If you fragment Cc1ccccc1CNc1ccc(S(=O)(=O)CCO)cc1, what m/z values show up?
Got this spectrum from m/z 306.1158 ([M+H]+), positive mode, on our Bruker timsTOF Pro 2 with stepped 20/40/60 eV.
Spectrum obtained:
# m/z	I(rel)
78.046	9
93.058	18
102.034	8
103.054	7
104.050	6
104.063	43
105.070	47
106.066	11
130.029	17
165.070	9
179.086	8
180.081	16
181.089	13
182.097	25
196.112	18
197.120	100
214.054	23
Collision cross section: 174.6
